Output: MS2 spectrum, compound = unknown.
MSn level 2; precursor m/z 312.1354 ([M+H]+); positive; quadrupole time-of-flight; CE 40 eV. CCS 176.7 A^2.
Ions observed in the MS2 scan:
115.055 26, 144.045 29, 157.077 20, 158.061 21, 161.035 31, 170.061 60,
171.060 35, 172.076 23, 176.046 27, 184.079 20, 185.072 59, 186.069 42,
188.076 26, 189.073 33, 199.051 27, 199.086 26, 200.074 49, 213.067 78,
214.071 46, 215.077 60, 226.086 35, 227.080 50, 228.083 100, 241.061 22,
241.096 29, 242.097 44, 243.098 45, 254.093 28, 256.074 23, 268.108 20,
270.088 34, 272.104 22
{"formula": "C17H17N3O3", "smiles": "Cc1cc(-c2cc(C(=O)NC3CC3)c3c(C)noc3n2)c(C)o1"}
